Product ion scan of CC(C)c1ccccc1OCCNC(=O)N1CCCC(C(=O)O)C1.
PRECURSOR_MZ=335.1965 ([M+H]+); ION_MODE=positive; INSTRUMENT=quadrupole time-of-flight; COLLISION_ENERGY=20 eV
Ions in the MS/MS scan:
335.1971	999
199.1082	813
156.0662	301
130.0867	214
180.1388	206
128.0711	200
181.0981	192
112.0764	32
Ion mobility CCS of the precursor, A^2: 178.9
